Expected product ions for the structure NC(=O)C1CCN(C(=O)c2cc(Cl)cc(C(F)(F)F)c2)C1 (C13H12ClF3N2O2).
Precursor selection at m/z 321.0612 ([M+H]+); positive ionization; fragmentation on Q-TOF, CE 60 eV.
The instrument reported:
Abundant (30-100%) at m/z 178.988 [C7H3ClF3+].
Less abundant (5-30%) at m/z 144.019 [C7H3F3+],206.986.
Low abundance (0-5%) at m/z 143.011 [C7H2F3+].
CCS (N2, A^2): 168.6
